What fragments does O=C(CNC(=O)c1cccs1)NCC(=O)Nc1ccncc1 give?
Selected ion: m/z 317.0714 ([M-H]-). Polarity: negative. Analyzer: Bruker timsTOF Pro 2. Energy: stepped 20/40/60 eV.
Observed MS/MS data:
BIG PEAKS: 150.067; 317.073; 93.045 | MID-SIZE PEAKS: 179.029; 126.003; 272.089; 233.070; 234.075; 113.036; 272.074; 223.018; 273.083 | SMALL PEAKS: 165.997
